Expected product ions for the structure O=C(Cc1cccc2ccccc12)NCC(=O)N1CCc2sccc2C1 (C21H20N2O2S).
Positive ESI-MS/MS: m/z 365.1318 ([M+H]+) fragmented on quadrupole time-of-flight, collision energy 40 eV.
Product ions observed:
mz:
197.073 170.096 169.065 153.071 141.070 140.053 138.037 123.027 111.027
Abund:
7 20 3 13 100 92 4 16 37
assignment:
[C9H13N2OS+] [C12H12N+] [C12H9O+] [C12H9+] [C11H9+] [C7H10NS+] [C7H8NS+] [C7H7S+] [C6H7S+]
